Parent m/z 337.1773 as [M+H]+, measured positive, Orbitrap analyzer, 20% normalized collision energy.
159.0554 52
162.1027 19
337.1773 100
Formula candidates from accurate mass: C10H22ClFN10 (-0.4 ppm), C15H29O6P (-0.5 ppm), C18H20N6O (+0.5 ppm), C15H21FN6O2 (-2.9 ppm); 21 CHNOPSFCl formulas within 5 ppm. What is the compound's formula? C18H20N6O. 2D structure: Cc1cnc2cc(C(=O)NC3CCCN(c4ncccn4)C3)ccn12.
